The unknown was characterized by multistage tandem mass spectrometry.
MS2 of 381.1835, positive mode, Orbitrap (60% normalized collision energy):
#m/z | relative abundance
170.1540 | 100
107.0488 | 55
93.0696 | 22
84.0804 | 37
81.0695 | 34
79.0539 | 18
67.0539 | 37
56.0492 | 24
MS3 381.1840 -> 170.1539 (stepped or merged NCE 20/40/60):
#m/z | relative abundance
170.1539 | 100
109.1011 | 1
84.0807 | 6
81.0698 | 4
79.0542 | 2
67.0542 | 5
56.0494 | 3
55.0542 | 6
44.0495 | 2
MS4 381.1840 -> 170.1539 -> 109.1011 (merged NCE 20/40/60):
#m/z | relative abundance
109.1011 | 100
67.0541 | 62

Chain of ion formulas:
C19H29N2O4S+ -(C9H9NO3S)-> C10H20NO+ -(C2H7NO)-> C8H13+
How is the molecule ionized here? [M+H]+
Predicted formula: C19H28N2O4S
Assigned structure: c1cc(CNC(=O)N2CCC(C3CCOCC3)CC2)ccc1S(C)(=O)=O
